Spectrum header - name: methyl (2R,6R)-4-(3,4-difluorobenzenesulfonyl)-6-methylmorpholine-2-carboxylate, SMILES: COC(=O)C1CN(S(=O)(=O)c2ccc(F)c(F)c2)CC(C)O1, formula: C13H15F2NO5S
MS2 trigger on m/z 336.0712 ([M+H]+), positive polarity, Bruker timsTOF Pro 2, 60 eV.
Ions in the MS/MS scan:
"mass/charge","height","assignment"
"113.0200","100","C6H3F2+"
"141.0261","24",""
"70.0656","15","C4H8N+"
"70.0291","4","C3H4NO+"
"93.0141","3",""
"132.9922","2",""
